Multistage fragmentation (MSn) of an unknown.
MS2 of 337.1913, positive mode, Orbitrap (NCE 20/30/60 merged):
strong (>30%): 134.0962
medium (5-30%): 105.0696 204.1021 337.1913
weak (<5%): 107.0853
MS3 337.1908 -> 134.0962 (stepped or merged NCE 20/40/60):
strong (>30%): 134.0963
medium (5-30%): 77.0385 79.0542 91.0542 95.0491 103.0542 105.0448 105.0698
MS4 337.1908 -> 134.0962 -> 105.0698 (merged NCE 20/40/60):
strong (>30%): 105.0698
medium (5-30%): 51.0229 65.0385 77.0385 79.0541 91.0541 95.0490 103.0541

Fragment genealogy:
C21H25N2O2+ -(C12H13NO2)-> C9H12N+ -(CH3N)-> C8H9+
Q: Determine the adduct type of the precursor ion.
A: [M+H]+
Q: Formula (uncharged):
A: C21H24N2O2
Q: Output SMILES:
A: Cc1ccc(NC(=O)C2CC(=O)N(c3ccc(C)cc3C)C2)c(C)c1
Q: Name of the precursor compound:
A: N,1-bis(2,4-dimethylphenyl)-5-oxopyrrolidine-3-carboxamide
